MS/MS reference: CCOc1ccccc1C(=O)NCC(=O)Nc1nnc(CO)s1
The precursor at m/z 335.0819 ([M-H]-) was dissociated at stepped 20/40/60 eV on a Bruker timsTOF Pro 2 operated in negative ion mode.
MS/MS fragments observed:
minor, ≤ 5 %: 305.0722 | moderate, 5–30 %: 130.0080, 175.0274, 200.0465, 204.0667 | major, > 30 %: 246.0884, 335.0819
Collision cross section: 177.4
